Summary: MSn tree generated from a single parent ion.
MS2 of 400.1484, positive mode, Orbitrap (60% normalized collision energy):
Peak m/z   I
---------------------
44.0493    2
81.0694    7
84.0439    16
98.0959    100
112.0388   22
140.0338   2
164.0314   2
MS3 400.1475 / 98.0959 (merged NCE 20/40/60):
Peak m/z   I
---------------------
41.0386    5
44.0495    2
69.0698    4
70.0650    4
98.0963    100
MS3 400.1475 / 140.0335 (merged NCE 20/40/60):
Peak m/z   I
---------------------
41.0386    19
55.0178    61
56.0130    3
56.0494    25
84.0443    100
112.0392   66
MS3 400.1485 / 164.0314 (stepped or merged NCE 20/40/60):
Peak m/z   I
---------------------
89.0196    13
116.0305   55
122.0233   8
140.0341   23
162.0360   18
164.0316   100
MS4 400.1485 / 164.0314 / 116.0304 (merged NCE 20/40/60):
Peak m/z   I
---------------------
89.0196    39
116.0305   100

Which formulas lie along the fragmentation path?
C18H21F3N3O4+, minus C12H9F3N2O4 gives C6H12N+
C18H21F3N3O4+, minus C12H15F3N2O gives C6H6NO3+
C18H21F3N3O4+, minus C12H16N2O3 gives C6H5F3NO+, minus CHFO gives C5H4F2N+
Which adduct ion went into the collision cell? [M+H]+. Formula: C18H20F3N3O4. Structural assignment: O=C(CN1C(=O)CCC1=O)N1CCC(COc2cccc(C(F)(F)F)n2)CC1.
